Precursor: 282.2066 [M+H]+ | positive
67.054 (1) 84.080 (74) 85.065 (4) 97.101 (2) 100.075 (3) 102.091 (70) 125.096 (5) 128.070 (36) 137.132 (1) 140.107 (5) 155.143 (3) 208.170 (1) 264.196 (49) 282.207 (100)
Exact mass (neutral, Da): 281.1991. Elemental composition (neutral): C16H27NO3. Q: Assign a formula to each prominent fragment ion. 264.196 C16H26NO2+; 102.091 C5H12NO+; 84.080 C5H10N+. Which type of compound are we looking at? N-acylpyrrolidines. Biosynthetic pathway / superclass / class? Alkaloids / Ornithine alkaloids. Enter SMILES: CC=CCCCCC(=O)C(C)C(=O)N1CCCC1CO. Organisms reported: Penicillium citrinum. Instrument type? Orbitrap ID-X. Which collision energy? NCE 20%.
